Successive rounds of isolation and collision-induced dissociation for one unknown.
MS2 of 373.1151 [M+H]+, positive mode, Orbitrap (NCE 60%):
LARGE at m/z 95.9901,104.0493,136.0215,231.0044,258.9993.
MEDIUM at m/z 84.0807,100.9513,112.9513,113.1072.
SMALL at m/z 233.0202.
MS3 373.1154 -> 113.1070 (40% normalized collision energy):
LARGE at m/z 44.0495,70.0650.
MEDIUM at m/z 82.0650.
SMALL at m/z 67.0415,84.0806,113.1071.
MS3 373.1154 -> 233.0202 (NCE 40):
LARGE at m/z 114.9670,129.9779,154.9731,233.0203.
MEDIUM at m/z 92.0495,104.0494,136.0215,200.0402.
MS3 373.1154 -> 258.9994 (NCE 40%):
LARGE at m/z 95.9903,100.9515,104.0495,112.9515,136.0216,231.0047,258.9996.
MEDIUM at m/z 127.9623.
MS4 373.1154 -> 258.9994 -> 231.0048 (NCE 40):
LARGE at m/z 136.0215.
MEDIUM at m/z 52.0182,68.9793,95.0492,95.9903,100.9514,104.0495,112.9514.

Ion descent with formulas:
C18H21N4OS2+ -(C12H8N2OS2)-> C6H13N2+
C18H21N4OS2+ -(C7H12N2O)-> C11H9N2S2+
C18H21N4OS2+ -(C6H14N2)-> C12H7N2OS2+ -(CO)-> C11H7N2S2+
{"formula": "C18H20N4OS2", "smiles": "CNC1CCCN(C(=O)c2cc3sc(Nc4ccccc4)nc3s2)C1"}
